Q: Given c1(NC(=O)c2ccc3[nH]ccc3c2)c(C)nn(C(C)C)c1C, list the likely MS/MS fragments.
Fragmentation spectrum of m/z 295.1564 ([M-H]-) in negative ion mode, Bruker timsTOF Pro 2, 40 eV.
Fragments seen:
intense (> 30 %): [116.0510 [C8H6N-]]
moderate (5–30 %): [115.0429 [C8H5N-], 253.1098 [C14H13N4O-], 295.1567 [C17H19N4O-]]
faint (≤ 5 %): [143.0378, 136.0521 [C6H6N3O-]]
CCS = 183.6
